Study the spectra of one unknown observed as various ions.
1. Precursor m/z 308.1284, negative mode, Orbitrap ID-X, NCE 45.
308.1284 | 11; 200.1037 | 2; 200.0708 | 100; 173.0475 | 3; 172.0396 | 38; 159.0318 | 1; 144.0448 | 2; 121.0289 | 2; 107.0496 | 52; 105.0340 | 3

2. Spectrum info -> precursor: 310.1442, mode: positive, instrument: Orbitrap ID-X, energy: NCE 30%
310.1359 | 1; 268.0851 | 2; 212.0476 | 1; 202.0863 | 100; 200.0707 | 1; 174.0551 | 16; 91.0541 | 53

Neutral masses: 309.1357 from 308.1284 as [M-H]-, 309.1369 from 310.1442 as [M+H]+.
FORMULA	C19H19NO3
FRAGMENTS	from the [M-H]- precursor, 200.0708 C12H10NO2-; 172.0396 C10H6NO2-; 107.0496 C7H7O-
SMILES	c12ccccc1[nH]c(O)c(CCCOCc1ccccc1)c2=O
